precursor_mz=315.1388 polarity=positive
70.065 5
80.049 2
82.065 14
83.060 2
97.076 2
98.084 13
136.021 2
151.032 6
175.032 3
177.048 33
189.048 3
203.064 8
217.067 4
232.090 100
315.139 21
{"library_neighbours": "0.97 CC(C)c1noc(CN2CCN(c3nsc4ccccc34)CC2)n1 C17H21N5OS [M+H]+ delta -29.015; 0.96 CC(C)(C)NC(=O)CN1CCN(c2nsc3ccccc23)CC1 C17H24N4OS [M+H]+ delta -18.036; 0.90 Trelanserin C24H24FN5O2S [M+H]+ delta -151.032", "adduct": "[M+H]+", "formula": "C15H18N6S", "fragments": "232.090 C12H14N3S+; 203.064 C11H11N2S+; 177.048 C9H9N2S+; 98.084 C5H10N2+; 82.065 C5H8N+", "name": "3-{4-[(1-methyl-1H-1,2,4-triazol-5-yl)methyl]piperazin-1-yl}-1,2-benzothiazole", "smiles": "Cn1ncnc1CN1CCN(c2nsc3ccccc23)CC1", "instrument": "Orbitrap ID-X", "collision_energy": "merged NCE 20/30/60"}
